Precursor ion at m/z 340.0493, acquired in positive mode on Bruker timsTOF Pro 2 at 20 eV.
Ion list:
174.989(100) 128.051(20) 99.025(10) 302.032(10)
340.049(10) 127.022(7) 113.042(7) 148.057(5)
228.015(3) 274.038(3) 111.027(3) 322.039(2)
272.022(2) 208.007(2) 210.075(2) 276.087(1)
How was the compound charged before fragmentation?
[M+H]+
Peak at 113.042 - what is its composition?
C6H9S+
What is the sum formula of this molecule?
C12H15F2NO4S2
Key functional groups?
carboxylic acid, sulfonamide, piperidine, thiophene
Give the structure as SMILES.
Cc1cc(C)c(S(=O)(=O)N2CCC(F)(F)C(C(=O)O)C2)s1
